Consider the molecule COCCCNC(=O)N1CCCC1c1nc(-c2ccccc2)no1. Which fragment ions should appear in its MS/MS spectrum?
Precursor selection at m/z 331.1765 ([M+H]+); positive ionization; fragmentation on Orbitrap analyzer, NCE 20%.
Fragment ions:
**>30%** 70.0647 [C4H8N+]
**5-30%** 331.1737,299.1502 [C16H19N4O2+],216.1129 [C12H14N3O+]
**<5%** 185.1281 [C9H17N2O2+],181.0968,153.1018 [C8H13N2O+]
